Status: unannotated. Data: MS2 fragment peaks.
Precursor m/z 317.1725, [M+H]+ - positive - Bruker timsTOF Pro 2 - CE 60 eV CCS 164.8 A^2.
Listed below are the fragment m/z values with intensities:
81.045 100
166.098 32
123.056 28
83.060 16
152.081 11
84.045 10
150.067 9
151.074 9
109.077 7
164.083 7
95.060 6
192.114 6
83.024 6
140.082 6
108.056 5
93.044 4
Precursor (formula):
C15H21N6O2+
Top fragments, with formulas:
166.098 C8H12N3O+, 152.081 C7H10N3O+, 150.067 C7H8N3O+, 123.056 C6H7N2O+, 109.077 C6H9N2+, 84.045 C4H6NO+, 83.060 C4H7N2+, 81.045 C4H5N2+
Neutral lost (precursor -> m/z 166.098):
C7H9N3O
Which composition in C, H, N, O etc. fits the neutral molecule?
C15H20N6O2
Proposed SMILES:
COc1cc(C)nc(N2CCN(C(=O)Cn3cccn3)CC2)n1
